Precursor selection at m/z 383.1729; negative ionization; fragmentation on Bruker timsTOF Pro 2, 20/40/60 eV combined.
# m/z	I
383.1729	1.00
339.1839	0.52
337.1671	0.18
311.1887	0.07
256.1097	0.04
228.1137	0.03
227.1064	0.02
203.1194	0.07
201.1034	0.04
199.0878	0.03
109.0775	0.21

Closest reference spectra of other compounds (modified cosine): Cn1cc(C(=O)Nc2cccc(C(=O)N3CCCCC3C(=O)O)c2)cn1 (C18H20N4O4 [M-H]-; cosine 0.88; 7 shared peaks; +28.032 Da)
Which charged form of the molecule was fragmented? [M-H]-
Which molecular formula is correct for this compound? C20H24N4O4
From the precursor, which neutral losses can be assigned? CO2 (carbon dioxide) to 339.1839; CH2O2 (formic acid (or H2O + CO)) to 337.1671
Determine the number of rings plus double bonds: 11
Identify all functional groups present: carboxylic acid; amide; benzene ring; piperidine; pyrazole
Q: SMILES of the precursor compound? Cc1nn(C)c(C)c1C(=O)Nc1cccc(C(=O)N2CCCCC2C(=O)O)c1
